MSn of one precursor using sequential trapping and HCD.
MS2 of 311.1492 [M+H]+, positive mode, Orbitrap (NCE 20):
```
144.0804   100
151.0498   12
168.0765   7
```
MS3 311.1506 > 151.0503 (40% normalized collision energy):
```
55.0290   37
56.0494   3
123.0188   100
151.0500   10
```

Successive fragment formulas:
C17H19N4O2+ -(C10H12N2)-> C7H7N2O2+
{"formula": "C17H18N4O2", "smiles": "Cc1cc2cc(CNC(=O)c3cnn4c3OCCC4)ccc2[nH]1"}
